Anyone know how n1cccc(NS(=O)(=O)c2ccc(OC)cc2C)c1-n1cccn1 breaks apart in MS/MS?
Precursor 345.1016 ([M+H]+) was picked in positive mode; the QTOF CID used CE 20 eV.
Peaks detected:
m/e	Abund
121.0658	24
137.0607	10
159.0675	16
160.0749	35
185.0274	100
223.0293	26
345.1030	14
Collision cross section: 172.2
